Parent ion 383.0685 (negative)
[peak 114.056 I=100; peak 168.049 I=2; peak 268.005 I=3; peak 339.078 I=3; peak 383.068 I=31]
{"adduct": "[M-H]-", "neutral_mass": "384.0755", "candidate_formulas": "C17H15F3N2O3S (+0.6 ppm), C17H18F2N2O2S2 (-5.2 ppm), C22H13ClN4O (-5.2 ppm), C14H25Cl2F3S2 (+8.1 ppm); 196 CHNOPSFCl formulas within 10 ppm", "formula": "C17H15F3N2O3S", "precursor_ion": "C17H14F3N2O3S-", "smiles": "O=C(O)C1CCCN1C(=O)Cc1csc(-c2cccc(C(F)(F)F)c2)n1", "instrument": "Bruker timsTOF Pro 2", "collision_energy": "20/40/60 eV combined", "ccs": "193.3"}
